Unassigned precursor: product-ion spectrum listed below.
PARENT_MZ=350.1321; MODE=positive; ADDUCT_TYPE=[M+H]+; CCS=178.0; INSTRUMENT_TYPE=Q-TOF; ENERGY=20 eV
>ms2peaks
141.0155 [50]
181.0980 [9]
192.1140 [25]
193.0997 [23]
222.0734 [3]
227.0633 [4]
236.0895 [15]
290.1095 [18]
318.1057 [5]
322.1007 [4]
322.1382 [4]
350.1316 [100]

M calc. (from [M+H]+): 350.1321 - 1.0073 = 349.1248 Da
Of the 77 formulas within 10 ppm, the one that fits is C17H17F2N3O3 (+2.9 ppm, RDBE 10).
Sub-formulas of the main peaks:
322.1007 C15H14F2N3O3+, loss of ethylene (C2H4)
318.1057 C16H14F2N3O2+, loss of methanol (CH4O)
290.1095 C15H14F2N3O+, loss of C2H4O2
236.0895 C13H12F2NO+, loss of C4H6N2O2
141.0155 C7H3F2O+, loss of C10H15N3O2
Substructures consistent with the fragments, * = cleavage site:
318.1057 *Cc1nnc(C23CCC2CCN3C(=O)c2ccc(F)cc2F)o1
236.0895 *C12CCC1CCN2C(=O)c1ccc(F)cc1F
141.0155 *C(=O)c1ccc(F)cc1F
Compound: rac-(1R,5R)-2-(2,4-difluorobenzoyl)-1-[5-(methoxymethyl)-1,3,4-oxadiazol-2-yl]-2-azabicyclo[3.2.0]heptane. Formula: C17H17F2N3O3. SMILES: COCc1nnc(C23CCC2CCN3C(=O)c2ccc(F)cc2F)o1.
